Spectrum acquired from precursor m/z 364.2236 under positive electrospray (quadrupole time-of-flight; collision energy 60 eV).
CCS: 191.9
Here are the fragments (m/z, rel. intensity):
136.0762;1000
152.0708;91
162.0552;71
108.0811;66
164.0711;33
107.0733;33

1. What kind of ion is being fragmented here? [M+H]+
2. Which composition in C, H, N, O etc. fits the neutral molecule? C19H29N3O4
3. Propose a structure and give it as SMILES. Cc1cn(C)c(CC(=O)N2CCC(C)(O)C2)c1C(=O)N1CCC(C)(O)C1
